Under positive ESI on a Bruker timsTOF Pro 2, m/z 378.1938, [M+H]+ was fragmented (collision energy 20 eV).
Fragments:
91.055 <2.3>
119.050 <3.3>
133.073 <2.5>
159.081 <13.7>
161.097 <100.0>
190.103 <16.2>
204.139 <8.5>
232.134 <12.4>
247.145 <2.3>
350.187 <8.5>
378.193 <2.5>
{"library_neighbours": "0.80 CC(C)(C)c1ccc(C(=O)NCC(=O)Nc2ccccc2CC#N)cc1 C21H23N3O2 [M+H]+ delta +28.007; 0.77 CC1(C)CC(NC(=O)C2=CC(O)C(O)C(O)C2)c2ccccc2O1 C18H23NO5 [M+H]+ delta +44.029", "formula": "C21H23N5O2", "groups": "amide; methoxy; benzene ring", "smiles": "n1(CC(=O)N(C)C2CC(c3cccc(OC)c3)C2)nnc(-c2ccccc2)n1", "name": "N-methyl-2-(5-phenyl-2H-1,2,3,4-tetrazol-2-yl)-N-[(1r,3r)-3-(3-methoxyphenyl)cyclobutyl]acetamide"}
